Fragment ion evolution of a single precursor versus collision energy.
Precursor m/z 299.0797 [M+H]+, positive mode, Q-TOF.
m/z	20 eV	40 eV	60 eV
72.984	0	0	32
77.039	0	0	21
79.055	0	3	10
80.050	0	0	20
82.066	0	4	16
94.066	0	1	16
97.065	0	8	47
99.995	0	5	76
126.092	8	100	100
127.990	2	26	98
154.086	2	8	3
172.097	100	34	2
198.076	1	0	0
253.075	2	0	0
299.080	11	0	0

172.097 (C8H14NO3+) rules the low-energy spectrum, and 126.092 (C7H12NO+) rules the high-energy one.
FRAGMENTS	172.097 C8H14NO3+; 127.990 C5H3ClNO+; 126.092 C7H12NO+; 99.995 C4H3ClN+; 97.065 C6H9O+; 94.066 C6H8N+; 82.066 C5H8N+; 80.050 C5H6N+
FORMULA	C13H15ClN2O4
SMILES	O=C(c1cc(Cl)c[nH]1)N1CC2COCCC2(C(=O)O)C1
